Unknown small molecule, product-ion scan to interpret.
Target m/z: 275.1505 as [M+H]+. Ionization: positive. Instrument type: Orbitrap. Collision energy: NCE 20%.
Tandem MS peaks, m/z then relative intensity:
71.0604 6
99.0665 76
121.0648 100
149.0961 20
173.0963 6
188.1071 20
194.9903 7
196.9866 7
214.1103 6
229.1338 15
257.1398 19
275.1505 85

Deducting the [M+H]+ adduct from the precursor gives 275.1505 - 1.0073 = 274.1432 Da.
Formula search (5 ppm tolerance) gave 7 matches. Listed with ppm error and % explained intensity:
C6H20ClFN8O -0.1 ppm, 57%
C14H18N4O2 +0.9 ppm, 95%
C11H19FN4O3 -3.3 ppm, 81%
C9H19ClN8 +4.0 ppm, 29%
Record: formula C14H18N4O2; mass accuracy +0.9 ppm; RDBE 8; chosen by fragment support.
Subformula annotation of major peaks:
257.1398 C14H17N4O+, loss of water (H2O)
149.0961 C10H13O+, loss of C4H6N4O
121.0648 C8H9O+, loss of C6H10N4O; methoxybenzyl
99.0665 C3H7N4+, loss of C11H12O2
Assign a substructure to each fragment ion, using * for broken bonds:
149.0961 *C(C)Cc1ccc(OC)cc1
121.0648 *Cc1ccc(OC)cc1
99.0665 *Nc1cn(C)nn1
The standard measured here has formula C14H18N4O2 and structure COc1ccc(CC(C)C(=O)Nc2cn(C)nn2)cc1.
